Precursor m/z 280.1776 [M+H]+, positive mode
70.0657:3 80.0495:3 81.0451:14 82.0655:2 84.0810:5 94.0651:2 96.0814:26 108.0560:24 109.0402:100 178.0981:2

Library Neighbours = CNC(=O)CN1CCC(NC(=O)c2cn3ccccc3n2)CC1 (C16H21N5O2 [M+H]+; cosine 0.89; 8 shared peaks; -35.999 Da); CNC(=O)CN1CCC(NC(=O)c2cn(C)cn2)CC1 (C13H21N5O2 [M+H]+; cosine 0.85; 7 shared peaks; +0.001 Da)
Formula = C13H21N5O2
Precursor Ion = C13H22N5O2+
Diagnostic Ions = 84.0810 = tetrahydropyridinium (piperidine type)
Smiles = CNC(=O)CN1CCC(NC(=O)c2c[nH]c(C)n2)CC1
Name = 2-methyl-N-{1-[(methylcarbamoyl)methyl]piperidin-4-yl}-1H-imidazole-4-carboxamide
Instrument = Bruker timsTOF Pro 2
Collision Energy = 60 eV
Ccs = 168.9
